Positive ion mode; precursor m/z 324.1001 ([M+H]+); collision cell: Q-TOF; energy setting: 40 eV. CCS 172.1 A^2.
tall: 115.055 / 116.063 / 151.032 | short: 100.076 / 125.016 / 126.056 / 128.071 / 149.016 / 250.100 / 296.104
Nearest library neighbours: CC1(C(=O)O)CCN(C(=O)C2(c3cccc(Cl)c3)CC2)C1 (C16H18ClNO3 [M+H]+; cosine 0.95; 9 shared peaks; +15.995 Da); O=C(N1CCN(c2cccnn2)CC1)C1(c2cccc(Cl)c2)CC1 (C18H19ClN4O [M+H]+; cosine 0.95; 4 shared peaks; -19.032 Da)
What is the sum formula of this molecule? C16H18ClNO4
Can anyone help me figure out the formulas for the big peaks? 250.100 C14H17ClNO+, 151.032 C9H8Cl+, 116.063 C9H8+, 115.055 C9H7+
Inferred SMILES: O=C(O)C1(O)CCCN(C(=O)C2(c3cccc(Cl)c3)CC2)C1
